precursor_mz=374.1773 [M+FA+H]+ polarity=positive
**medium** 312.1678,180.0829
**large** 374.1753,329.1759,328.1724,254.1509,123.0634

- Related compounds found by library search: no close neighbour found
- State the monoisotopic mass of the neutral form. 327.1635
- Neutral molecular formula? C20H22FNO2
- Assign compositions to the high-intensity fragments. 328.1724 C20H23FNO2+; 180.0829 C10H11FNO+
- What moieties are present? amide, alcohol, benzene ring, aryl fluoride
- Elucidated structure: c12ccccc1CCC(O)(C(=O)N(C)Cc1cc(C)ccc1F)C2
- Which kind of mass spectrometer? Bruker timsTOF Pro 2
- Energy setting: 20 eV
